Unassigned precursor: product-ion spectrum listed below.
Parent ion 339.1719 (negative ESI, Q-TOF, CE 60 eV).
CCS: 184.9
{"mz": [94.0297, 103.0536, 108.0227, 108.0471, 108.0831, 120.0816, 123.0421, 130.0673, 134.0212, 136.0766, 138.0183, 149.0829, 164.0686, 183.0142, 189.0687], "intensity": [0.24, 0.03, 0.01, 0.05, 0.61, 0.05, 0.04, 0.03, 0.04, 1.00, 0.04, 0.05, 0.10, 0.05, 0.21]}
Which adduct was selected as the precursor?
[M-H]-
Formula:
C20H24N2O3
Compound:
4-(2-benzylmorpholine-4-carbonyl)-6-(propan-2-yl)pyridin-2-ol
Annotation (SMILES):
CC(C)c1cc(C(=O)N2CCOC(Cc3ccccc3)C2)cc(O)n1
